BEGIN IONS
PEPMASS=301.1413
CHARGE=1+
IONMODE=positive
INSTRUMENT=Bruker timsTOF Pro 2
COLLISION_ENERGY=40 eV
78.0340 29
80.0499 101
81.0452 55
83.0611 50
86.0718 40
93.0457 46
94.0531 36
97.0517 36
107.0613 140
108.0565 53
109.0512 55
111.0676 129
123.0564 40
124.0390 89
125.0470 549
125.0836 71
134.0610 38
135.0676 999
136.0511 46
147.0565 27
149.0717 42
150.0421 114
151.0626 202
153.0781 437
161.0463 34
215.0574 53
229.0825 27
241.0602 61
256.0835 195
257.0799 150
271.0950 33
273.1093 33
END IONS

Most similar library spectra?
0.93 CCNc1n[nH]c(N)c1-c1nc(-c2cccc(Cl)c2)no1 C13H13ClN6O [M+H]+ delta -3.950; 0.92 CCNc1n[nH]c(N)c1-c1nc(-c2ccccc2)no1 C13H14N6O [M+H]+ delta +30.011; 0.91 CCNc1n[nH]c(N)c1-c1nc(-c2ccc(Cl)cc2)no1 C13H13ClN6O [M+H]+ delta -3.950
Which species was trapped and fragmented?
[M+H]+
What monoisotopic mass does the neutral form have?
300.1335
Formula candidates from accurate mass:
C9H19F3N6S (-1.3 ppm), C14H16N6O2 (+1.8 ppm), C8H18F2N6O4 (-5.8 ppm), C22H17F (+8.6 ppm); 37 CHNOPSFCl formulas within 10 ppm
Elemental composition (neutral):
C14H16N6O2
Molecular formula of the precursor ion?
C14H17N6O2+
Putative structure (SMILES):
o1nc(-c2ccc(OC)cc2)nc1-c1c(NCC)n[nH]c1N
